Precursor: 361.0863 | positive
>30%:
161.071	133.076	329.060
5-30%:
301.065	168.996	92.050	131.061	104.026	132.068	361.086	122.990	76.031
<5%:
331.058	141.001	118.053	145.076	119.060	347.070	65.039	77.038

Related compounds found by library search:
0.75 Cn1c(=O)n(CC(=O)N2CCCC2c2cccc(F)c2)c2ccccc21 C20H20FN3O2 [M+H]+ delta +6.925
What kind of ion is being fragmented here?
[M+H]+
Neutral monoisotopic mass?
360.0780
Formula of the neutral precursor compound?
C17H16N2O5S
Which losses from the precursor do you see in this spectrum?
CH4O (methanol) to 329.060
Which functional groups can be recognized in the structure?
ester, lactam, methoxy, aniline nitrogen, sulfonamide, benzene ring
Which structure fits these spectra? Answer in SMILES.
COC(=O)c1cccc(S(=O)(=O)N2CC(=O)N(C)c3ccccc32)c1
Which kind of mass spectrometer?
Bruker timsTOF Pro 2
Which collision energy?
20/40/60 eV combined
Collision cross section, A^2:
168.7
